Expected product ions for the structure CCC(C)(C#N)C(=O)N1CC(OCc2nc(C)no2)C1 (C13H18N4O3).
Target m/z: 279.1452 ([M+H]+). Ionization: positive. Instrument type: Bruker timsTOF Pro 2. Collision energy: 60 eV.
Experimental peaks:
68.049 18
81.059 16
82.065 56
83.076 12
85.050 19
94.067 24
95.061 65
97.040 100
98.048 13
125.069 12
137.080 17
